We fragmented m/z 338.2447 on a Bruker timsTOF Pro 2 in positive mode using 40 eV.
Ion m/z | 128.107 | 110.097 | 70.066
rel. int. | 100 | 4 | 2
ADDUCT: [M+H]+
FORMULA: C18H31N3O3
GROUPS: amide, tertiary amine, piperidine, morpholine, pyrrolidine
NAME: 2-(2,5-dimethylmorpholin-4-yl)-1-[4-(pyrrolidine-1-carbonyl)piperidin-1-yl]ethan-1-one
SMILES: C1CN(C(=O)CN2CC(C)OCC2C)CCC1C(=O)N1CCCC1
